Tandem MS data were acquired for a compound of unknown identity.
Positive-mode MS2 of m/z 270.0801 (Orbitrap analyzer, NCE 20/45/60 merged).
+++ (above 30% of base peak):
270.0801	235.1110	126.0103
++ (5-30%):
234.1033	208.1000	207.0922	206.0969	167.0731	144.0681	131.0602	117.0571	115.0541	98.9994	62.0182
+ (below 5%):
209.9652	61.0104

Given [M+H]+, one obtains M = 270.0801 - 1.0073 = 269.0728 Da.
Of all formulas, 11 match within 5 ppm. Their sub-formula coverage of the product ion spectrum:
C11H13FN3O2P -0.4 ppm, 57%
C12H13ClFN3O -1.1 ppm, 88%
C10H9F2N5O2 +1.5 ppm, 53%
C15H12ClN3 +3.2 ppm, 93%
Most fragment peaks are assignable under C15H12ClN3, so it is kept (+3.2 ppm, RDBE 11).
Fragment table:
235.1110 C15H13N3+, loss of a chlorine radical (Cl)
234.1033 C15H12N3+, loss of hydrogen chloride (ClH)
167.0731 C12H9N+, loss of C3H4ClN2
144.0681 C9H8N2+, loss of C6H5ClN
126.0103 C6H5ClN+, loss of C9H8N2
The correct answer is GKI-1, C15H12ClN3, SMILES Clc1ccc(Nc2cccc(-c3cn[nH]c3)c2)cc1.
